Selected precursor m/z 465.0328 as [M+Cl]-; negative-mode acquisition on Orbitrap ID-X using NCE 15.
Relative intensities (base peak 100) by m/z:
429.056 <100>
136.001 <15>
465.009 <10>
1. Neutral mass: 430.0633
2. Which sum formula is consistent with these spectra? C18H17F3N2O3S2
3. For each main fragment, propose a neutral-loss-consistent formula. 429.056 C18H16F3N2O3S2-; 136.001 C4HF3NO-
4. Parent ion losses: ClH (hydrogen chloride) to 429.056
5. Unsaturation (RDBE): 10
6. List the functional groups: sulfonamide; benzene ring; thiophene; trifluoromethyl
7. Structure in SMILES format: Cc1sc(-c2cc(C(F)(F)F)on2)cc1S(=O)(=O)NCC(C)c1ccccc1
